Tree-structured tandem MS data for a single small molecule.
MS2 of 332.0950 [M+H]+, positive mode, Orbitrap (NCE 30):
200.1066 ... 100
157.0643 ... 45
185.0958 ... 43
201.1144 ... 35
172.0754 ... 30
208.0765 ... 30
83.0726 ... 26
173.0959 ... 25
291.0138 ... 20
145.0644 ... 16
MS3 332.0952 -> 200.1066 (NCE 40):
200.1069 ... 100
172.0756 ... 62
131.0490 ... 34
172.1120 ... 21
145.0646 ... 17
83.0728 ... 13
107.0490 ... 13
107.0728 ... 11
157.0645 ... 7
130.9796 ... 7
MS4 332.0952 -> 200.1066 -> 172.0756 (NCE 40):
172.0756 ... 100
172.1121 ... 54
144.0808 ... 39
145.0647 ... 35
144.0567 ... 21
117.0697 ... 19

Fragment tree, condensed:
C17H18NO4S+ -(C4H4O3S)-> C13H14NO+ -(C2H4)-> C11H10NO+
Question: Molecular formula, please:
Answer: C17H17NO4S
Question: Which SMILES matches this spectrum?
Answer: c1cocc1S(=O)(=O)N1CCCC2(C=Cc3ccccc3O2)C1
